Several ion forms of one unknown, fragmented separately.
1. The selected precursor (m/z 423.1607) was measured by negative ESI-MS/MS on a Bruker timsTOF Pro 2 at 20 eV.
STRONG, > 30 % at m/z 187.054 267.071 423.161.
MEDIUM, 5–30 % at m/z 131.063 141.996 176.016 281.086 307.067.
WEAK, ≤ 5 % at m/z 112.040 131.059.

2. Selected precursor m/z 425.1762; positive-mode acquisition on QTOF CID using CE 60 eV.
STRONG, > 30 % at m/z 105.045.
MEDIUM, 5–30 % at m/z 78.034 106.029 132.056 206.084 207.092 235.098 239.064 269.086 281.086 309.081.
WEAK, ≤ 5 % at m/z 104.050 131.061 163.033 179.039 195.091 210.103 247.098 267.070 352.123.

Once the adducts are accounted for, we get 424.1680 from 423.1607 as [M-H]-; 424.1689 from 425.1762 as [M+H]+.
{"formula": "C21H24N6O2S", "fragments": "from the [M-H]- precursor, 307.067 C16H11N4OS-, 281.086 C15H13N4S-, 267.071 C14H11N4S-, 187.054 C7H11N2O2S-, 141.996 C5H4NO2S-", "smiles": "N(C(=O)CSc1nnc(-c2ccncc2)n1-c1ccccc1C)C(C)C(=O)N(C)C"}
